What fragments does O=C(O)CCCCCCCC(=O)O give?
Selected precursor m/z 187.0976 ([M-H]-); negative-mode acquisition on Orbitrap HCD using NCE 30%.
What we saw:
57.034 5 C3H5O-
97.065 18 C6H9O-
123.081 8 C8H11O-
125.097 100 C8H13O-
143.107 3 C8H15O2-
187.097 11 C9H15O4-
